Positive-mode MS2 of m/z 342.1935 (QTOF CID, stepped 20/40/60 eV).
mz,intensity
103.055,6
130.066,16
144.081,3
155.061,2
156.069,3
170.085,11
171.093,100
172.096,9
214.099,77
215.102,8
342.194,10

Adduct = [M+H]+
Formula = C18H23N5O2
Smiles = CC(=O)N1CCN(C(=O)NC(c2ccccc2)c2nccn2C)CC1
